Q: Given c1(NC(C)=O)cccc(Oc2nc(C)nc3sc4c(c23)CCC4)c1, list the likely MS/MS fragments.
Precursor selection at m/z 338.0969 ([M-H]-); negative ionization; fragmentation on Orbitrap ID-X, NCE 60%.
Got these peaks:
131.0606 : 10; 173.0712 : 3; 203.0276 : 5 (C10H7N2OS-); 205.0430 : 100 (C10H9N2OS-); 296.0853 : 5 (C16H14N3OS-)
